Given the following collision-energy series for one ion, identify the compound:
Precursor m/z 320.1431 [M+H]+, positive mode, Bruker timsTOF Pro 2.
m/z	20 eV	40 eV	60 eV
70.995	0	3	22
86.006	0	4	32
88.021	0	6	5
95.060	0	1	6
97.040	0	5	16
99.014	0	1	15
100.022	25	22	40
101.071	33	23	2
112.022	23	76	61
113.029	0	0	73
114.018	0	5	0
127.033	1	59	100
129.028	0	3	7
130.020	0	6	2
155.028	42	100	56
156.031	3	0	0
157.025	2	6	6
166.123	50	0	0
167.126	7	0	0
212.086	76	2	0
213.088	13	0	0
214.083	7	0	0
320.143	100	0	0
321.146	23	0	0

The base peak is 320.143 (C16H22N3O2S+) when the collision energy is low and 127.033 (C5H7N2S+) when it is high.
FRAGMENTS	212.086 C9H14N3OS+; 166.123 C10H16NO+; 155.028 C6H7N2OS+; 127.033 C5H7N2S+; 113.029 C5H7NS+; 112.022 C5H6NS+; 101.071 C4H9N2O+; 100.022 C4H6NS+
FORMULA	C16H21N3O2S
SMILES	Cc1ncc(CNC(=O)NCC(C)Oc2ccccc2C)s1
